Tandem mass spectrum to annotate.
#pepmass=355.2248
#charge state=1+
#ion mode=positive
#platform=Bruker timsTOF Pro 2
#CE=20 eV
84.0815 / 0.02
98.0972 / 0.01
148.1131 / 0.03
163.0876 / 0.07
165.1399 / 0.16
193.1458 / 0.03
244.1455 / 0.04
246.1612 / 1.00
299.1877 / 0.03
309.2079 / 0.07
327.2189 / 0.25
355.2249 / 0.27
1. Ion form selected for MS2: [M+H]+
2. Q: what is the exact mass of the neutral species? 354.2168
3. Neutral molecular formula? C19H26N6O
4. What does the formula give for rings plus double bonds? 10
5. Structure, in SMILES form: n1[nH]c2c(c1CC(=O)N1CCCC1Cn1cc(C3CC3)nn1)CCCC2
